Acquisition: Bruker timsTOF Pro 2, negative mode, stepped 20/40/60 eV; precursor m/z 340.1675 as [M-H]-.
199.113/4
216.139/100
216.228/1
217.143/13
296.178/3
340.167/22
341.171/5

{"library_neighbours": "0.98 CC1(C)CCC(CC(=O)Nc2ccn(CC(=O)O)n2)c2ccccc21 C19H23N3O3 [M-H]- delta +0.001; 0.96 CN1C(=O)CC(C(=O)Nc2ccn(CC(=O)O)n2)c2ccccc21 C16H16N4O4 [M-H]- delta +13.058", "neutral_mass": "341.1739", "formula": "C19H23N3O3", "rdbe": "10", "name": "2-{3-[2-(4-phenylcyclohexyl)acetamido]-1H-pyrazol-1-yl}acetic acid", "smiles": "O=C(O)Cn1ccc(NC(=O)CC2CCC(c3ccccc3)CC2)n1"}
